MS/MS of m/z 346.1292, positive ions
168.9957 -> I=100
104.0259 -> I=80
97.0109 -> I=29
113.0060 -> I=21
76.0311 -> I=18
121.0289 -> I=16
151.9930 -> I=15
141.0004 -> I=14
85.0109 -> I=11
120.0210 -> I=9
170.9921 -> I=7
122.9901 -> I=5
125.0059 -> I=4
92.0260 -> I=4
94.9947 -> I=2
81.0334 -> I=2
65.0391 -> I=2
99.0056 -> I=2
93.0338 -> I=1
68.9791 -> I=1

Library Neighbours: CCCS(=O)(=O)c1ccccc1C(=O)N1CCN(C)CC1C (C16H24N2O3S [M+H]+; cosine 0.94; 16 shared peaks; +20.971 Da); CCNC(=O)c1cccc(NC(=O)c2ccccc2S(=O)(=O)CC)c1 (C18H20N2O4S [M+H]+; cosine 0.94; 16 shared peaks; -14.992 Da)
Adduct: [M+H]+
Neutral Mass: 345.1210
Candidate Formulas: C14H15F4N5O (+1.9 ppm), C16H21F2NO3S (+2.6 ppm), C11H17ClFN9O (-2.7 ppm), C12H28NO4PS2 (+6.3 ppm); 66 CHNOPSFCl formulas within 10 ppm
Formula: C16H21F2NO3S
Fragments: 168.9957 C7H5O3S+, 151.9930 C7H4O2S+, 141.0004 C6H5O2S+, 122.9901 C6H3OS+, 113.0060 C5H5OS+, 104.0259 C7H4O+, 97.0109 C5H5S+, 76.0311 C6H4+
Smiles: CCS(=O)(=O)c1ccccc1C(=O)N(C)C1CCC(F)(F)CC1
Name: N-(4,4-difluorocyclohexyl)-2-(ethanesulfonyl)-N-methylbenzamide
Instrument: Bruker timsTOF Pro 2
Collision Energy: 60 eV
Ccs: 173.2
